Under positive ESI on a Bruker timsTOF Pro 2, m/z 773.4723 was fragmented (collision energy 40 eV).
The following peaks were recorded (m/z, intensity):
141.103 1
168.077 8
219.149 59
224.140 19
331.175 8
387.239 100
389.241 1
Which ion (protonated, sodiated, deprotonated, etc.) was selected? [2M+H]+. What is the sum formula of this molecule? C21H30N4O3. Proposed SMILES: Cc1cc(C)c(NC(=O)CN(C)CC(=O)Nc2cc(C(C)(C)C)no2)c(C)c1.
